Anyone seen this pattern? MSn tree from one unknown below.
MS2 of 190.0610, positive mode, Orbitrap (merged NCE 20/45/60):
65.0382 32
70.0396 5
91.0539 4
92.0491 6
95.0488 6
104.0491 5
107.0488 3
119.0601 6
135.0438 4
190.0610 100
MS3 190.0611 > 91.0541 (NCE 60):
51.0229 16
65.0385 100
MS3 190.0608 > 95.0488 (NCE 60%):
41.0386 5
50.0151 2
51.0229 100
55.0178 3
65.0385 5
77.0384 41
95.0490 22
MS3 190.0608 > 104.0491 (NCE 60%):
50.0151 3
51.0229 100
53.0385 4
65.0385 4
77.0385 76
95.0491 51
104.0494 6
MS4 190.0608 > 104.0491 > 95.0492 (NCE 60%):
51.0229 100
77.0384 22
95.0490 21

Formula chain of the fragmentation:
C9H8N3O2+ -(C3HN3O)-> C6H7O+
What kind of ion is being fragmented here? [M+H]+
Proposed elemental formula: C9H7N3O2
Any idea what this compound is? 4-(1H-1,2,4-Triazol-1-yl)benzoic Acid
Translate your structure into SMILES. O=C(O)c1ccc(-n2cncn2)cc1
